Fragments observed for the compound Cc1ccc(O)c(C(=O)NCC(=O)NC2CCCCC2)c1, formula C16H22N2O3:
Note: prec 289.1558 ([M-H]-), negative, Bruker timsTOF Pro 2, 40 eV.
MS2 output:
74.0253 6
107.0507 100
116.0506 29
119.0502 6
132.0454 13
135.0452 14
150.0565 7
155.1194 52
162.0556 6
164.0717 33
232.1347 16
289.1558 9
CCS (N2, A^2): 172.6
